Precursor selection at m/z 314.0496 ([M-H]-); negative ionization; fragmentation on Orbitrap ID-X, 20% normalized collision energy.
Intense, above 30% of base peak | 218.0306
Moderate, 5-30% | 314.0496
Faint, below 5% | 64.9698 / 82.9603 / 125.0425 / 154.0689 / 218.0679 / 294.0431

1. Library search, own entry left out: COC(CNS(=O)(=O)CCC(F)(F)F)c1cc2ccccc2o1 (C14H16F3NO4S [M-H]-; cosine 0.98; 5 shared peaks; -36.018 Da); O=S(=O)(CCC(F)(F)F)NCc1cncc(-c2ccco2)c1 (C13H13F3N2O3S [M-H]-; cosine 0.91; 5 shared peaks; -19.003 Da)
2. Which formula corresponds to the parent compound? C11H16F3NO2S2
3. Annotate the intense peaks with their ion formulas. 294.0431 C11H14F2NO2S2-; 218.0306 C8H12NO2S2-
4. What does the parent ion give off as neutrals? FH (hydrogen fluoride) to 294.0431
5. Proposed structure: CC(C)(CNS(=O)(=O)CCC(F)(F)F)c1ccsc1
